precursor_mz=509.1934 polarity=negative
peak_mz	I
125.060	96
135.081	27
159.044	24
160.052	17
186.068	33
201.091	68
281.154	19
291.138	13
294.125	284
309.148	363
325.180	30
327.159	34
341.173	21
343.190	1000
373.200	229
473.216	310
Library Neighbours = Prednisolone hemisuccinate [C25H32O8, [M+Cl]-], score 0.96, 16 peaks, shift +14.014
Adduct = [M+Cl]-
Neutral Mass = 474.2254
Formula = C26H34O8
Fragments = 473.216 C26H33O8-; 201.091 C13H13O2-; 186.068 C12H10O2-; 125.060 C7H9O2-
Class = Lipids and lipid-like molecules > Steroids and steroid derivatives > Pregnane steroids
Groups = carboxylic acid, ester, ketone, alcohol, steroid-type tetracycle
Smiles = CC1CC2C(C(O)CC3(C)C2CCC3(O)C(=O)COC(=O)CCC(=O)O)C2(C)C=CC(=O)C=C12
Name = Methylprednisolone hemisuccinate
Instrument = Orbitrap ID-X
Collision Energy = merged NCE 15/20/60
